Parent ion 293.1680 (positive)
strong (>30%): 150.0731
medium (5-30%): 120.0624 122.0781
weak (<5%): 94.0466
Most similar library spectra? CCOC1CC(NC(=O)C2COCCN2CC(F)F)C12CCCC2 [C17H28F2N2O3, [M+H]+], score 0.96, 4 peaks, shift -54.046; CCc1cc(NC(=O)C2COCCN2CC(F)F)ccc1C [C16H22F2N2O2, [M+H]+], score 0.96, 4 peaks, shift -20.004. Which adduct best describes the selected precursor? [M+H]+. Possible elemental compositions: C15H26ClFO2 (+0.6 ppm), C13H22F2N2O3 (+3.0 ppm), C11H22ClFN6 (+9.8 ppm); 17 CHNOPSFCl formulas within 10 ppm. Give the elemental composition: C13H22F2N2O3. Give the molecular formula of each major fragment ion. 150.0731 C6H10F2NO+; 122.0781 C5H10F2N+; 120.0624 C5H8F2N+; 94.0466 C3H6F2N+. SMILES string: O=C(NCC1CCCCO1)C1COCCN1CC(F)F. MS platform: Bruker timsTOF Pro 2. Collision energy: 40 eV. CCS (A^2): 164.0.
